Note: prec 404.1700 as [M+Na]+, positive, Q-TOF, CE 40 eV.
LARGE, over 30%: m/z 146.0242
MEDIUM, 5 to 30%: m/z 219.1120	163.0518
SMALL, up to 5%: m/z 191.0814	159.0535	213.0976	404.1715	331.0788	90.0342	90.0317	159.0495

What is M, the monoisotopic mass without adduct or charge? 381.1801
Deduce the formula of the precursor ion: C20H23N5NaO3+
MS2 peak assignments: 219.1120 C12H15N2O2+, 191.0814 C10H11N2O2+, 146.0242 C8H4NO2+
Assign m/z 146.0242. C8H4NO2+
Which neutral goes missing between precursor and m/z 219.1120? C8H8N3NaO
Candidate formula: C20H23N5O3
What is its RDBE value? 12
Functional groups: amide, benzene ring, pyrazole
Known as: N-[2-(diethylcarbamoyl)phenyl]-5-[(4-methyl-1H-pyrazol-1-yl)methyl]-1,2-oxazole-3-carboxamide
Any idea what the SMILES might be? C(=O)(c1ccccc1NC(=O)c1cc(Cn2cc(C)cn2)on1)N(CC)CC
